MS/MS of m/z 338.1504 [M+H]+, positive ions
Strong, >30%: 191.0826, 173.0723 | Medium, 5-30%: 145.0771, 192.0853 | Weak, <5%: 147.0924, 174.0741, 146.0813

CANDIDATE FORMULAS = C19H19N3O3 (+1.4 ppm), C11H23N5O5S (+3.4 ppm), C9H20FN9O2S (-4.0 ppm); 50 CHNOPSFCl formulas within 10 ppm
FORMULA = C19H19N3O3
FRAGMENTS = 191.0826 C10H11N2O2+, 173.0723 C10H9N2O+, 147.0924 C9H11N2+, 145.0771 C9H9N2+
GROUPS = ester; amide; benzene ring; imidazole
SMILES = c12ccc(C(=O)OCC(=O)NCc3ccccc3)cc1nc(C)n2C
INSTRUMENT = Bruker timsTOF Pro 2
COLLISION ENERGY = 40 eV
CCS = 194.4
